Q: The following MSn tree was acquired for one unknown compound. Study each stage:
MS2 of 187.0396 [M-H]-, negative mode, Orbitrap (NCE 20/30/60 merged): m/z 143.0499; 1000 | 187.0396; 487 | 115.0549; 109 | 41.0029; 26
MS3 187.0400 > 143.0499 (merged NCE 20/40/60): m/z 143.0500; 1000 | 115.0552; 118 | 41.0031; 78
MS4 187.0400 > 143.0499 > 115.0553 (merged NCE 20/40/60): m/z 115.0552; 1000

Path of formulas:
C11H7O3- -(CO2)-> C10H7O- -(CO)-> C9H7-
FORMULA	C11H8O3
SMILES	O=C(O)c1ccc2ccccc2c1O
NAME	1-Hydroxy-2-naphthoic acid
